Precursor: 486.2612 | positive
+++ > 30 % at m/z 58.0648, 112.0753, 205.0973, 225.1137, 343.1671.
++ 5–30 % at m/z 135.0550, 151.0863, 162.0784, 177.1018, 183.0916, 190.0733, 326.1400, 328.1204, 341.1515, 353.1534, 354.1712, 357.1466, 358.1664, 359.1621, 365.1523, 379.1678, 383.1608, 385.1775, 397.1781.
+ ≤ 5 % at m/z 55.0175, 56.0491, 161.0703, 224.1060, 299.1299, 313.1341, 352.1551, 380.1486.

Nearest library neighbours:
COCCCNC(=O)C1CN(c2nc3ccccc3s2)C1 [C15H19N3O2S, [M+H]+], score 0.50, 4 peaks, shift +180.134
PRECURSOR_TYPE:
[M+H]+
Monoisotopic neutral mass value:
485.2539
Identify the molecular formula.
C27H31N7O2
Annotated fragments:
397.1781 C23H21N6O+, 343.1671 C20H19N6+, 225.1137 C13H13N4+, 205.0973 C11H13N2O2+, 58.0648 C3H8N+
What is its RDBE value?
16
Report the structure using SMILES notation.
C=CC(=O)Nc1cc(Nc2nccc(-c3cn(C)c4ccccc34)n2)c(OC)cc1N(C)CCNC
Which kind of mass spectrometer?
Orbitrap ID-X
Energy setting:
NCE 60
